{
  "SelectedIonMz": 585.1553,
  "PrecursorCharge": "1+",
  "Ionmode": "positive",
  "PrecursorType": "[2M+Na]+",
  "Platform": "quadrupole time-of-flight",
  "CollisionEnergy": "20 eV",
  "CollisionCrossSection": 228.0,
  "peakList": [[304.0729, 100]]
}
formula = C12H15N3O3S
